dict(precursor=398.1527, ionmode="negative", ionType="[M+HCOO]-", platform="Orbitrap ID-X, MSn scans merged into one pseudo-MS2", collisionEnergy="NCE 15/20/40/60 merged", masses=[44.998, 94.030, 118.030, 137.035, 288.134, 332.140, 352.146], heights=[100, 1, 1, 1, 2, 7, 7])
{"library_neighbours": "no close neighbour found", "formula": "C17H21F2N3O3", "groups": "amide, pyridine, piperidine", "smiles": "O=C(NC1CC1)C1CCCN(C(=O)c2cccc(OCC(F)F)n2)C1"}
